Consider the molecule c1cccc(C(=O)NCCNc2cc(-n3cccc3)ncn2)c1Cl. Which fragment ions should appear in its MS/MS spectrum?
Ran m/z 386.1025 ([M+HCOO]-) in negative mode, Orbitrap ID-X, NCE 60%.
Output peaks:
Masse 41.9982 Int. 100
Masse 44.9979 Int. 46
Masse 65.0143 Int. 3
Masse 159.0678 Int. 87
